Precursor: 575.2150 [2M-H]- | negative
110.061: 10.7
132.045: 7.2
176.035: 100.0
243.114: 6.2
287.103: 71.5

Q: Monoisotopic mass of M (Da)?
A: 288.1110
Q: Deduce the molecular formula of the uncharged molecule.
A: C15H16N2O4
Q: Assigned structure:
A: N#CC1(C(=O)NCc2cccc(C(=O)O)c2)CCOCC1
Q: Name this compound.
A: 3-{[(4-cyanooxan-4-yl)formamido]methyl}benzoic acid
Q: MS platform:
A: Bruker timsTOF Pro 2
Q: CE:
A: 40 eV
Q: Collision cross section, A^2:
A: 234.7
